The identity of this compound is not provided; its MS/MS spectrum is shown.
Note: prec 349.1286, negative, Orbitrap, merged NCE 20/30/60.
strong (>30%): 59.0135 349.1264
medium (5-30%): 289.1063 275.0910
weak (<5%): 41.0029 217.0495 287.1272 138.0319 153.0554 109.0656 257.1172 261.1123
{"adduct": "[M-H]-", "formula": "C18H22O7", "groups": "carboxylic acid; alcohol; methoxy; benzene ring", "name": "7-(5,7-Dimethoxy-4-oxochromen-2-yl)-6-hydroxyheptanoic acid", "smiles": "COc1cc(OC)c2c(=O)cc(CC(O)CCCCC(=O)O)oc2c1"}
